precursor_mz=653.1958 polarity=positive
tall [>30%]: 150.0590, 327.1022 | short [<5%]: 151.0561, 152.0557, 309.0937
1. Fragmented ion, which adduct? [2M+H]+
2. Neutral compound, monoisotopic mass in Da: 326.0936
3. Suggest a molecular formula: C14H18N2O5S
4. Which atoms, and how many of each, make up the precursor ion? C28H37N4O10S2+
5. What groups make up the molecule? carboxylic acid, sulfone, urea, benzene ring
6. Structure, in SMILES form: CN(C(=O)NCc1cccc(C(=O)O)c1)C1CCS(=O)(=O)C1
7. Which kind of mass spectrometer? Bruker timsTOF Pro 2
8. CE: 20 eV
9. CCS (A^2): 237.7
